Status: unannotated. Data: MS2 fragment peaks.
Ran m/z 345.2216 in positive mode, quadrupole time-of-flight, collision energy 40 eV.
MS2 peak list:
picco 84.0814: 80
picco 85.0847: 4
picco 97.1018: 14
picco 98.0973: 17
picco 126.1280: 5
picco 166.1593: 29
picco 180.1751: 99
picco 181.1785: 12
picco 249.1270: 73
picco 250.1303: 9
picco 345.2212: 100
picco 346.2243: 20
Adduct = [M+H]+
Fragments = 249.1270 C10H21N2O3S+; 180.1751 C12H22N+; 84.0814 C5H10N+
Formula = C17H32N2O3S
Rdbe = 3
Groups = tertiary amine, sulfonamide, pyrrolidine
Smiles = O=S(=O)(CC1CCOC1)NCC1CCCN1CC1CCCCC1
Name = N-{[1-(cyclohexylmethyl)pyrrolidin-2-yl]methyl}-1-(oxolan-3-yl)methanesulfonamide
